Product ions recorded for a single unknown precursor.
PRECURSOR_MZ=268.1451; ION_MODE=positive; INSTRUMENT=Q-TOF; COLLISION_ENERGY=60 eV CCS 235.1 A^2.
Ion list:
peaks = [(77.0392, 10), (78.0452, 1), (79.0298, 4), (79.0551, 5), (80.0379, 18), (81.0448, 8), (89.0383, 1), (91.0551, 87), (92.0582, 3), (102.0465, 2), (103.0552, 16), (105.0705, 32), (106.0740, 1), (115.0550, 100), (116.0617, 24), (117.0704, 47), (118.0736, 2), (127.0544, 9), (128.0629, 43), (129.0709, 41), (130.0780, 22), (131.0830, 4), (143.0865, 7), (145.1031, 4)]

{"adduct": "[M+H]+", "formula": "C16H17N3O", "groups": "amide; benzene ring", "smiles": "O=C(NCC1CCCc2ccccc21)c1cnccn1"}
